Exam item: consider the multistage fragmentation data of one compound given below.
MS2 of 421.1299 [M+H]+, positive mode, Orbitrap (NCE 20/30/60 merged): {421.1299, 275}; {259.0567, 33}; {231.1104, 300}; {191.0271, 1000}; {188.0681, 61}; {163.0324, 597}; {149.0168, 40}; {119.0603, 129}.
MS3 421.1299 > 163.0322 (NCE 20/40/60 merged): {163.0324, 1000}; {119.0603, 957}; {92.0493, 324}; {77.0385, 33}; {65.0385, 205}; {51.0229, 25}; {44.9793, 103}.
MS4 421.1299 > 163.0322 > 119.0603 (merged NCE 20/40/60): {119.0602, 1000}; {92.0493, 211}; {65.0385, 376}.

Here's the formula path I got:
C20H20F3N4OS+ -(C12H13F3N2O)-> C8H7N2S+ -(CS)-> C7H7N2+
1. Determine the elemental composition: C20H19F3N4OS
2. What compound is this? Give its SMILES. O=C(CSc1nc2ccccc2[nH]1)N1CCN(c2cccc(C(F)(F)F)c2)CC1
